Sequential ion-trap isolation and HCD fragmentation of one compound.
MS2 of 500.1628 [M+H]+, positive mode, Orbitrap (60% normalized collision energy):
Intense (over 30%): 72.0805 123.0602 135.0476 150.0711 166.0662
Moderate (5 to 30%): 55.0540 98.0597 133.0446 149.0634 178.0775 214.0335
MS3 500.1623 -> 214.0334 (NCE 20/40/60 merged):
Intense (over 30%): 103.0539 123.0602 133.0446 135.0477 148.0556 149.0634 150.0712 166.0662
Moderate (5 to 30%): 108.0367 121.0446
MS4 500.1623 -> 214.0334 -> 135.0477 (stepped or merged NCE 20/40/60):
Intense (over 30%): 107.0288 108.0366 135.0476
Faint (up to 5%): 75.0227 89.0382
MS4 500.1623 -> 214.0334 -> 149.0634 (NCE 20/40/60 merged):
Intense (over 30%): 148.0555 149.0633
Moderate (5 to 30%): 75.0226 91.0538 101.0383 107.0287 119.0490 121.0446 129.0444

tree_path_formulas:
C23H26F4N3O3S+ -(C14H17F3N2O)-> C9H9FNO2S+ -(CH3O2S)-> C8H6FN+
C23H26F4N3O3S+ -(C14H17F3N2O)-> C9H9FNO2S+ -(HO2S)-> C9H8FN+
formula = C23H25F4N3O3S
class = Carboxylic acids and derivatives / Amino acids, peptides, and analogues
smiles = O=C(C(Cc1cccc(C(F)(F)F)c1)NS(=O)(=O)c1cc(F)c2c(c1)CCNC2)N1CCCC1
name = PFI-2
